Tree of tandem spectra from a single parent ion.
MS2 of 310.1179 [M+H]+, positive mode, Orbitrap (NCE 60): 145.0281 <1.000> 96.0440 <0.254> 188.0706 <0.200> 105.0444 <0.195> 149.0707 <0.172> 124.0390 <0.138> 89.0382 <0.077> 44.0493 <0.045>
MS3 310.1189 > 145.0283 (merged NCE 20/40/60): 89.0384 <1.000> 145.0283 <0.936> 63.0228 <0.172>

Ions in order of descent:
C17H16N3O3+ -(C8H11N3O)-> C9H5O2+
formula	C17H15N3O3
smiles	c1(C(=O)NCCNC(=O)c2ccccn2)cc2ccccc2o1
